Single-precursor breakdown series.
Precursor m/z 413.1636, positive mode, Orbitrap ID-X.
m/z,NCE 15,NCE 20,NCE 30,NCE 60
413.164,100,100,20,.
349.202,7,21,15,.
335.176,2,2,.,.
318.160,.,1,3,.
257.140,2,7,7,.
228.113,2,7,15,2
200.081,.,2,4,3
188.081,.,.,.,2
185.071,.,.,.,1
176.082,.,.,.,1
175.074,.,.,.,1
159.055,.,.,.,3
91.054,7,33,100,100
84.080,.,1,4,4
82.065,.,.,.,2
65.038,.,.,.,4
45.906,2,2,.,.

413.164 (C21H25N4O3S+) rules the low-energy spectrum, and 91.054 (C7H7+) rules the high-energy one.
Adduct: [M+H]+
Fragments: 228.113 C13H14N3O+; 91.054 C7H7+
Formula: C21H24N4O3S
Smiles: CN(C1CCN(c2nc3ccccc3c(=O)n2C)C1)S(=O)(=O)Cc1ccccc1
